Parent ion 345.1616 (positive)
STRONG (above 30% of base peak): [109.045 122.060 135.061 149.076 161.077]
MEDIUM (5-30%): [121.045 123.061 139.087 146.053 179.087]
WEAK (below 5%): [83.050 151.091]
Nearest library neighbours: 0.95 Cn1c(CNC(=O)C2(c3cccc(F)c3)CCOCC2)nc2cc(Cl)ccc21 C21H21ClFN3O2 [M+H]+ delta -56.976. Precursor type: [M+H]+. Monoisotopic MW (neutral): 344.1536. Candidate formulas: C19H21FN2O3 (+2.0 ppm), C12H18F2N8O2 (+6.5 ppm), C17H21ClN6 (+7.8 ppm); 64 CHNOPSFCl formulas within 10 ppm. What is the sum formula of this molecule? C19H21FN2O3. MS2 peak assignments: 161.077 C11H10F+, 149.076 C10H10F+, 135.061 C9H8F+, 122.060 C7H8NO+, 109.045 C7H6F+. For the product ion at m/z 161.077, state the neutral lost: C8H12N2O3. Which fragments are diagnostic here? 109.045 = fluorobenzyl. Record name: 4-(3-fluorophenyl)-N-[(4-methoxypyridin-2-yl)methyl]oxane-4-carboxamide. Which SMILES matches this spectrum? COc1ccnc(CNC(=O)C2(c3cccc(F)c3)CCOCC2)c1. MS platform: Bruker timsTOF Pro 2. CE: 40 eV. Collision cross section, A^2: 181.8.
